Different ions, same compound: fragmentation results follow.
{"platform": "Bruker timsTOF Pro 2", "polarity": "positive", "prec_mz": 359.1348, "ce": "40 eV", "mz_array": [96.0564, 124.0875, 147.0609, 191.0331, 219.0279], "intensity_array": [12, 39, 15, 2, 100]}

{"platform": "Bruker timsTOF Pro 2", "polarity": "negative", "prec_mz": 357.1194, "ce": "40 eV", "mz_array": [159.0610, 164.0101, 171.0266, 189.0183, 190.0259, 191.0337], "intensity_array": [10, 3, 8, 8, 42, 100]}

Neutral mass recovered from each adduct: 358.1275 from 359.1348 as [M+H]+; 358.1267 from 357.1194 as [M-H]-.
Formula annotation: C18H19FN4OS
Can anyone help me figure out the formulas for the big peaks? from the [M-H]- precursor, 191.0337 C11H8FS-, 190.0259 C11H7FS-, 189.0183 C11H6FS-, 171.0266 C11H7S-
Resolved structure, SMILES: CCn1nc(C)c(CNC(=O)c2cc(-c3ccc(F)cc3)c(C)s2)n1
Name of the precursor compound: N-[(2-ethyl-5-methyl-2H-1,2,3-triazol-4-yl)methyl]-4-(4-fluorophenyl)-5-methylthiophene-2-carboxamide
